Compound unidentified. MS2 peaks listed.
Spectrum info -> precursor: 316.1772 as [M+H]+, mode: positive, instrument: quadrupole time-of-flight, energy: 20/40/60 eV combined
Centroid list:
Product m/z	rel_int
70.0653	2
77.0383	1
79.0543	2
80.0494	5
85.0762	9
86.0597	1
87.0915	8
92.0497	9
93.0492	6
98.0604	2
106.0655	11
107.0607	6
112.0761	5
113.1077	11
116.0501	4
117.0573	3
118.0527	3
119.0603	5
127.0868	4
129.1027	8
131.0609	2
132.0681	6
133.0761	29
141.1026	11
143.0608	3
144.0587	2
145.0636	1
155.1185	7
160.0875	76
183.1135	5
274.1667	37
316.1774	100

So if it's [M+H]+, the molecule itself is 316.1772 - 1.0073 = 315.1699 Da.
Tolerance 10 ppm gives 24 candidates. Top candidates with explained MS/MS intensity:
C16H21N5O2 +1.3 ppm, 97%
C13H22FN5O3 -2.4 ppm, 68%
C14H26N3O3P -4.0 ppm, 67%
C14H20F3N5 +9.0 ppm, 81%
m/z 183.1135 cannot arise from C14H20F3N5, but from C16H21N5O2 it is readily C9H15N2O2+.
Fragment-based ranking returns C16H21N5O2; error = +1.3 ppm, RDBE = 9.
Interpreting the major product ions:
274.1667 C14H20N5O+, loss of ketene (C2H2O)
160.0875 C9H10N3+, loss of C7H12N2O2
141.1026 C7H13N2O+, loss of C9H9N3O
133.0761 C8H9N2+, loss of C8H13N3O2
113.1077 C6H13N2+, loss of C10H9N3O2
106.0655 C7H8N+, loss of C9H14N4O2
85.0762 C4H9N2+, loss of C12H13N3O2
Annotated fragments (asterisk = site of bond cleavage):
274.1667 *N1CCN(C(=O)C(C)n2cc(-n3cccc3)cn2)CC1
160.0875 *C(C)n1cc(-n2cccc2)cn1
141.1026 *C(C)C(=O)N1CCN(*)CC1
85.0762 *N1CCN(*)CC1
Annotation: CC(=O)N1CCN(C(=O)C(C)n2cc(-n3cccc3)cn2)CC1, C16H21N5O2
